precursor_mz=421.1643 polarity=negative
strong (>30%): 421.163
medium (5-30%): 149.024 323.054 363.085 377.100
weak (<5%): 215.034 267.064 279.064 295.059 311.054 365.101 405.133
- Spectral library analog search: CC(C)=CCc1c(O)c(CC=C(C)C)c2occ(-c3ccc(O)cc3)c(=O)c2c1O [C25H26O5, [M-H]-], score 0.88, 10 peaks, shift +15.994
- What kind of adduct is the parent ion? [M-H]-
- Which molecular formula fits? C25H26O6
- Into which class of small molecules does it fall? Isoflavans
- Molecular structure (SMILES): CC(C)=CCc1c(O)c(CC=C(C)C)c2occ(-c3ccc(O)c(O)c3)c(=O)c2c1O
- Name: 6,8-Diprenylorobol
- From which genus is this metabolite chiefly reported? Millettia
- Instrument: Orbitrap ID-X
- Which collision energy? merged NCE 20/60
